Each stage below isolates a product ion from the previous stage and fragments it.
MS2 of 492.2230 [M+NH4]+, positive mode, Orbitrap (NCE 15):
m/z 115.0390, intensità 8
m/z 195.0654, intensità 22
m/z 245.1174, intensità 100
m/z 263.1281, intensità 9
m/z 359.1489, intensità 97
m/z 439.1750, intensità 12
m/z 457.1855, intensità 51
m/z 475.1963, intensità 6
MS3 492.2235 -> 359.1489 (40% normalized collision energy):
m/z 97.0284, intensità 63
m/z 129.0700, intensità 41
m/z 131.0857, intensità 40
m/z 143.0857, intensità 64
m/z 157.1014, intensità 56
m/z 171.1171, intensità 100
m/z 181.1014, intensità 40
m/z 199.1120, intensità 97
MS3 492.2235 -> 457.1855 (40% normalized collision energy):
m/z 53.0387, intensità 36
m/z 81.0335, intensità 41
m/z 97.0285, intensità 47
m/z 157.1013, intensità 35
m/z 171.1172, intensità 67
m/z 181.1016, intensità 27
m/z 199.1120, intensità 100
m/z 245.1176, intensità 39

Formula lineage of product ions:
C25H34NO9+ -(C5H11NO3)-> C20H23O6+
C25H34NO9+ -(H5NO)-> C25H29O8+
formula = C25H30O9
class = Terpene lactones
smiles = C=C1CC(OC(=O)C(=CCO)COC(=O)C(C)=CCO)C2C(=C)C(=O)OC2C2C(C)C(=O)CC12
main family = Asteraceae
